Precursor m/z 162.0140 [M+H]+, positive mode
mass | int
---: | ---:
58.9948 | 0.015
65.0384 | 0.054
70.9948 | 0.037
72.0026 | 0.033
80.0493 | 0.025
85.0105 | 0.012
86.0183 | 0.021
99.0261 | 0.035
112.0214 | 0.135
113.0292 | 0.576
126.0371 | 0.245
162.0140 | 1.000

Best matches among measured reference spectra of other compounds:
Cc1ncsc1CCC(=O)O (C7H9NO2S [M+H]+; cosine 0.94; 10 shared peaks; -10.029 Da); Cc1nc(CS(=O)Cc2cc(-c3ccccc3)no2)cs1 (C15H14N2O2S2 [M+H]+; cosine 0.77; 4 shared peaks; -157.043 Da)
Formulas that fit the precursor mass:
C6H8ClNS (+0.8 ppm)
From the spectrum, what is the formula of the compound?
C6H8ClNS
Which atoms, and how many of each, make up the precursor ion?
C6H9ClNS+
What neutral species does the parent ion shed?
ClH (hydrogen chloride) to 126.0371
Exam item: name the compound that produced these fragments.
Clomethiazole
Any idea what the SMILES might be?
c1(C)ncsc1CCCl
Instrument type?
Orbitrap ID-X
Which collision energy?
stepped or merged NCE 20/45/60
